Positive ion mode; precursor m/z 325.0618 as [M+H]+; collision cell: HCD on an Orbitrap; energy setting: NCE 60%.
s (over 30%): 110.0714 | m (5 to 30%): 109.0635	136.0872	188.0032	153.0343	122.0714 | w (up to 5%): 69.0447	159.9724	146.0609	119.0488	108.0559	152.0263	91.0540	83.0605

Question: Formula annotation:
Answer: C14H14Cl2N4O
Question: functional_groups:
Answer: amide, aniline nitrogen, benzene ring, imidazole, aryl chloride
Question: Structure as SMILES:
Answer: CC(C(=O)Nc1cc(Cl)ccc1Cl)N1CCn2ccnc21
